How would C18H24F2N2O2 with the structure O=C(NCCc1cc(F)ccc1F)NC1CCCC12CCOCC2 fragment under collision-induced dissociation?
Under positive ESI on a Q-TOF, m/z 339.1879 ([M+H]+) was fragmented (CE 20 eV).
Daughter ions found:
Peak m/z  RA  Annotation
339.188  28  C18H25F2N2O2+
201.084  6  C9H11F2N2O+
182.118  10  C10H16NO2+
158.078  100  C8H10F2N+
156.139  18  C9H18NO+
141.052  11  C8H7F2+
139.112  18  C9H15O+
121.102  3
95.087  6  C7H11+
Collision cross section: 173.5
